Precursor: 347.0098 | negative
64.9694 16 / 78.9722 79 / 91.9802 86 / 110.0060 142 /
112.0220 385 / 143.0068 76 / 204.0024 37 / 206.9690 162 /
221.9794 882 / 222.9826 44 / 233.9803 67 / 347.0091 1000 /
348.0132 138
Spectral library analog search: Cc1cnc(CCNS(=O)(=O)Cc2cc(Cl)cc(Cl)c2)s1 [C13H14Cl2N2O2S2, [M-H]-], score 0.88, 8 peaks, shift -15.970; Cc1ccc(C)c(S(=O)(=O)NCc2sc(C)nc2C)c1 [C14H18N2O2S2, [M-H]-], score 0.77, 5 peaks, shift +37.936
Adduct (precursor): [M-H]-
Proposed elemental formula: C13H14ClFN2O2S2
Annotated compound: 1-(3-chloro-4-fluorophenyl)-N-[2-(5-methyl-1,3-thiazol-2-yl)ethyl]methanesulfonamide
Write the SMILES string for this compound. Cc1cnc(CCNS(=O)(=O)Cc2ccc(F)c(Cl)c2)s1
MS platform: Bruker timsTOF Pro 2
Energy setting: 20/40/60 eV combined
Collision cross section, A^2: 194.0
